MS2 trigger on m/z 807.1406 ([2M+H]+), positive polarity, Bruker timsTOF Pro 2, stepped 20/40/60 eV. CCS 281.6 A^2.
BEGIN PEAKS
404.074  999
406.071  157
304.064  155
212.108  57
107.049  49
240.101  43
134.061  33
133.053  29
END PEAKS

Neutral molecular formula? C18H17N3O4S2. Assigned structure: Cc1ccc(OCC(=O)Nc2ccc(S(=O)(=O)Nc3nccs3)cc2)cc1.
